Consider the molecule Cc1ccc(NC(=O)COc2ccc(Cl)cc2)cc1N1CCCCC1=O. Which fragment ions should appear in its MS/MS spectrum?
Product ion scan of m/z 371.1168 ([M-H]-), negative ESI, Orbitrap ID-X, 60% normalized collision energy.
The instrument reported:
Masse 126.9950 Int. 100 [C6H4ClO-];
Masse 204.1020 Int. 6 [C12H14NO2-];
Masse 257.0843 Int. 2 [C15H14ClN2-];
Masse 313.1106 Int. 10 [C18H18ClN2O-]
